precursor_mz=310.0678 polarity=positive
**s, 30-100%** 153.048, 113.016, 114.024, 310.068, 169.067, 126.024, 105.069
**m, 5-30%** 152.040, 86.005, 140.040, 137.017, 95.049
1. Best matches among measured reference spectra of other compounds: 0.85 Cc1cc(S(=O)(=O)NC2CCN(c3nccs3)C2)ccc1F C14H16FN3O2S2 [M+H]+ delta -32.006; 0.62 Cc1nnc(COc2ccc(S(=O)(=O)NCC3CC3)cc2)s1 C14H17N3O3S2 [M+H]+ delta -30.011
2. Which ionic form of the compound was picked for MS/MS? [M+H]+
3. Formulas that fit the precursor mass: C13H15N3O2S2 (-0.1 ppm), C12H11N3O7 (+2.7 ppm), C6H12F4N5O3P (-2.8 ppm); 35 CHNOPSFCl formulas within 5 ppm
4. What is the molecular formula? C13H15N3O2S2
5. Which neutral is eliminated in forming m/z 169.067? C6H5O2S
6. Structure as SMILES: O=S(=O)(NC1CCN(c2nccs2)C1)c1ccccc1
7. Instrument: Orbitrap ID-X
8. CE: 45% (normalized)
